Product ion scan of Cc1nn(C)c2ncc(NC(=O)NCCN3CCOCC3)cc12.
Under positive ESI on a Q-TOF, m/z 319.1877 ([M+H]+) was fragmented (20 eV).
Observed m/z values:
High: 131.118 [C6H15N2O+] 189.078 [C9H9N4O+] 232.120 [C11H14N5O+] 319.188 [C15H23N6O2+]. Mid: 114.092 [C6H12NO+] 157.098 [C7H13N2O2+]. Low: 163.098 [C8H11N4+].
